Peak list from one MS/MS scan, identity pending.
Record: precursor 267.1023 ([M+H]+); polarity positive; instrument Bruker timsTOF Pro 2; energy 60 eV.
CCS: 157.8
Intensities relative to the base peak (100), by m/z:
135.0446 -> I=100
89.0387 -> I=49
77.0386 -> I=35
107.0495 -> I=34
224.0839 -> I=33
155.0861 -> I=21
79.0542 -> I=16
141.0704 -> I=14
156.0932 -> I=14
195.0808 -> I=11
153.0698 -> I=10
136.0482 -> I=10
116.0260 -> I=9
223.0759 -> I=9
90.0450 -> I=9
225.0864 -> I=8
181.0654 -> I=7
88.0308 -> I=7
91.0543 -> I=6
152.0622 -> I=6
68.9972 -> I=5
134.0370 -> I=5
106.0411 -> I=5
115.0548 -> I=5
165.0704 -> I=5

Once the [M+H]+ adduct is accounted for, M = 267.1023 - 1.0073 = 266.0950 Da.
25 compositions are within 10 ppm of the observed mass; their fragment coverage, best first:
C17H14O3 +2.7 ppm, 94%
C11H15N4O2P +6.6 ppm, 94%
C10H11FN6O2 +8.5 ppm, 94%
Result: C17H14O3 (+2.7 ppm, RDBE 11). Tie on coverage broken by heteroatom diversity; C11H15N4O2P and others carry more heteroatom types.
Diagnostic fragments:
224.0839 C15H12O2+, loss of C2H3O
223.0759 C15H11O2+, loss of C2H4O
195.0808 C14H11O+, loss of C3H4O2
116.0260 C8H4O+, loss of C9H11O2
107.0495 C7H7O+, loss of C10H8O2
89.0387 C7H5+, loss of C10H10O3
88.0308 C7H4+, loss of C10H11O3
79.0542 C6H7+, loss of C11H8O3
77.0386 C6H5+, loss of C11H10O3; phenyl
Fragment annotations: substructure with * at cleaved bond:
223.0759 *c1ccc(-c2cc(=O)c3cc(*)ccc3o2)cc1
107.0495 *c1ccc(OC)cc1
79.0542 *c1ccc(*)cc1
77.0386 *c1ccc(*)cc1
What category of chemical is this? Phenylpropanoids and polyketides > Flavonoids
Match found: C17H14O3 / COc1ccc(-c2cc(=O)c3cc(C)ccc3o2)cc1
